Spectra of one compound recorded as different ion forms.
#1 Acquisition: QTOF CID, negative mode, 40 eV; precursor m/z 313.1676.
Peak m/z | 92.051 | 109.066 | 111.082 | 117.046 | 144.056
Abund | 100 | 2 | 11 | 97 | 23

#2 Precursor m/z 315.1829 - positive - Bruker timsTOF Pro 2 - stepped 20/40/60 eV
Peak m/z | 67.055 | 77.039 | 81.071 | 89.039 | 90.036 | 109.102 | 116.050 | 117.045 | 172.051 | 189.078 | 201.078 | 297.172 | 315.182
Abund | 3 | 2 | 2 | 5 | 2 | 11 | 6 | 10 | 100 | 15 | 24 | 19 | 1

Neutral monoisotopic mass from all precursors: 314.1749 from 313.1676 as [M-H]-, 314.1756 from 315.1829 as [M+H]+.
1. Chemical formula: C17H22N4O2
2. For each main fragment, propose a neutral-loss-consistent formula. from the [M+H]+ precursor, 297.172 C17H21N4O+, 201.078 C10H9N4O+, 189.078 C9H9N4O+, 172.051 C9H6N3O+, 109.102 C8H13+
3. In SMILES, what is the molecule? CC1(CNC(=O)c2cnn(-c3ccccc3)n2)CCCCC1O
